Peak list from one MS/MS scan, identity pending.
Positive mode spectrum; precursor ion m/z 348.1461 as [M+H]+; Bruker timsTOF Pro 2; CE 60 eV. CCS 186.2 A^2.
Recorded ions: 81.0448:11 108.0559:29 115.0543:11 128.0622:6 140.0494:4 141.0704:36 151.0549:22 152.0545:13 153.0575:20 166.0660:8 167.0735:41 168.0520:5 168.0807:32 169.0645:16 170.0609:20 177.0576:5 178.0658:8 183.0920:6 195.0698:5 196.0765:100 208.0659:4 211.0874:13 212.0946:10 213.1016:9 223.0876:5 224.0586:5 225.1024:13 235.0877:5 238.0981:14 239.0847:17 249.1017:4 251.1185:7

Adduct [M+H]+ -> M = 348.1461 - 1.0073 = 347.1388 Da
Taking C19H17N5O2 from the 63 candidates at 10 ppm (+1.7 ppm error, RDBE 14).
Given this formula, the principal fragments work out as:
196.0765 C13H10NO+, loss of C6H8N4O
168.0807 C12H10N+, loss of C7H8N4O2
167.0735 C12H9N+, loss of C7H9N4O2
151.0549 C12H7+, loss of C7H11N5O2
108.0559 C5H6N3+, loss of C14H12N2O2
Putative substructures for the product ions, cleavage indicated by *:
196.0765 *c1cccc(-c2ccc3c(c2)CCO3)n1
108.0559 *C1(n2cncn2)CC1
Best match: c1(-c2cccc(NC(=O)C3(n4cncn4)CC3)n2)ccc2c(c1)CCO2 [C19H17N5O2]
